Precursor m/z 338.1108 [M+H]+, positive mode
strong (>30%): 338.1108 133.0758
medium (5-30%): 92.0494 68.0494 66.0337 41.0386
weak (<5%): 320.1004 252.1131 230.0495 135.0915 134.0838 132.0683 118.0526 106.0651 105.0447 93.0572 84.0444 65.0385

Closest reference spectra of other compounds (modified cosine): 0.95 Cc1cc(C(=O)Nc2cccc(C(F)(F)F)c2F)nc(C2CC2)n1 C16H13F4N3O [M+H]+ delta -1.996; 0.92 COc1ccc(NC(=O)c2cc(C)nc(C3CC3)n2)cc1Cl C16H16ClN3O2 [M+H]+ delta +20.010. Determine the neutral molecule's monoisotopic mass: 337.1038. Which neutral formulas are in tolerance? C16H14F3N3O2 (-0.9 ppm), C13H18ClF6N (+1.0 ppm), C11H20N3O7P (-1.1 ppm), C17H18F2NO2P (-2.4 ppm), C13H24ClN3OS2 (-4.2 ppm); 38 CHNOPSFCl formulas within 5 ppm. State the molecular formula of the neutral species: C16H14F3N3O2. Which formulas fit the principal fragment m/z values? 320.1004 C16H13F3N3O+, 133.0758 C8H9N2+, 92.0494 C6H6N+, 41.0386 C3H5+. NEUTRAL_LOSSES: H2O (water) to 320.1004. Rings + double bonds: 10. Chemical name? 2-Cyclopropyl-6-methyl-N-[2-(trifluoromethoxy)phenyl]pyrimidine-4-carboxamide. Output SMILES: Cc1cc(C(=O)Nc2ccccc2OC(F)(F)F)nc(C2CC2)n1. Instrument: Orbitrap ID-X, MSn scans merged into one pseudo-MS2. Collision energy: merged NCE 20/40/45/60.
